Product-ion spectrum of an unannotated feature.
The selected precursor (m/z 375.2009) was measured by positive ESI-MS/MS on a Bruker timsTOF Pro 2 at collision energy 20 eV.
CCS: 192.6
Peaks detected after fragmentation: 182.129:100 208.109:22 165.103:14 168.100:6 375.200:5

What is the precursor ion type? [M+H]+
Deduce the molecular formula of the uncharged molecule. C17H25F3N4O2
Which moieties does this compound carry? urea; trifluoromethyl
Compound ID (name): 3-[(5,6-diethyl-3-oxo-2,3-dihydropyridazin-4-yl)methyl]-1-[4-(trifluoromethyl)cyclohexyl]urea
2D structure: CCc1n[nH]c(=O)c(CNC(=O)NC2CCC(C(F)(F)F)CC2)c1CC
